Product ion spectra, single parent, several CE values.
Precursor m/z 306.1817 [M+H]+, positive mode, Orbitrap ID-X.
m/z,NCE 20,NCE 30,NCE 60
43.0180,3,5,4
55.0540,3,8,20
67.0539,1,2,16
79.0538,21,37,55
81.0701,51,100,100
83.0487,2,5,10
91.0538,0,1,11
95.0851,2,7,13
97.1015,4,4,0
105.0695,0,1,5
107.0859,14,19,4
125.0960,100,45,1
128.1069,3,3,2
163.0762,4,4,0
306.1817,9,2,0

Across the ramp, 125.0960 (C8H13O+) is the base peak at the low end and 81.0701 (C6H9+) at the high end.
Fragments: 125.0960 C8H13O+, 107.0859 C8H11+, 95.0851 C7H11+, 91.0538 C7H7+, 81.0701 C6H9+, 79.0538 C6H7+, 67.0539 C5H7+, 55.0540 C4H7+
Formula: C16H23N3O3
Smiles: C=CCC1(C(=O)N2CCC(c3nc(C)no3)C2)CCOCC1
